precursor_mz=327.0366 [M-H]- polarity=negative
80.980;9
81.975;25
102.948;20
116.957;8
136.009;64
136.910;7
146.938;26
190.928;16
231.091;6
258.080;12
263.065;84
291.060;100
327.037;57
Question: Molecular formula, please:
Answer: C17H13ClN2OS
Question: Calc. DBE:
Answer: 12
Question: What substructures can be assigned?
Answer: amide; benzene ring; thiophene; aryl chloride
Question: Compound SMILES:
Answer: CC(=NNC(=O)c1cccc2ccccc12)c1ccc(Cl)s1
Question: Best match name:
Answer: N'-[1-(5-chloro-2-thienyl)ethylidene]-1-naphthohydrazide
Question: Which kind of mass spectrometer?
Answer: Orbitrap ID-X
Question: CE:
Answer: NCE 20/30/60 merged
